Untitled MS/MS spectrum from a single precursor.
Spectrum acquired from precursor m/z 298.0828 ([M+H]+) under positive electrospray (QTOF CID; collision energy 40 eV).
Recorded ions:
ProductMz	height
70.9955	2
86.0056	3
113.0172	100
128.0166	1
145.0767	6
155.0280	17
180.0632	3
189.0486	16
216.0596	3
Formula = C13H13F2N3OS
Smiles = N(C(C)=O)c1nc(CNc2cccc(C(F)F)c2)cs1
